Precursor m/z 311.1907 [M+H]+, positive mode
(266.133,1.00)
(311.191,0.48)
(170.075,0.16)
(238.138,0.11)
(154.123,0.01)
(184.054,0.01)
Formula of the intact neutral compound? C15H26N4OS. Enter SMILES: C1CCCC1(CNc1nc(C(C)(C)C)ns1)C(=O)N(C)C. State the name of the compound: 1-{[(3-tert-butyl-1,2,4-thiadiazol-5-yl)amino]methyl}-N,N-dimethylcyclopentane-1-carboxamide. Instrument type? Bruker timsTOF Pro 2. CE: 20 eV. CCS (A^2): 176.3.
